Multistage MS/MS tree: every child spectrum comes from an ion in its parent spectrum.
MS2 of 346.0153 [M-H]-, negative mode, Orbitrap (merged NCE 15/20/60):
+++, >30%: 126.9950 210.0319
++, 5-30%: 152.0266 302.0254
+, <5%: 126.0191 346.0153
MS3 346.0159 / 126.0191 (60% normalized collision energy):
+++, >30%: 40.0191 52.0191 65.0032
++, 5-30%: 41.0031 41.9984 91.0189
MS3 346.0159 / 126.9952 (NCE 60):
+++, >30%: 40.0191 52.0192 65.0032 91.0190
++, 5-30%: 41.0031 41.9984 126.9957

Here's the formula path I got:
C13H13ClNO6S-, minus C8H9ClO3S gives C5H4NO3-
C13H13ClNO6S-, minus C7H9NO5S gives C6H4ClO-
1. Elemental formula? C13H14ClNO6S
2. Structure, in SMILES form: O=C(O)C1CS(=O)(=O)CCN1C(=O)COc1ccccc1Cl
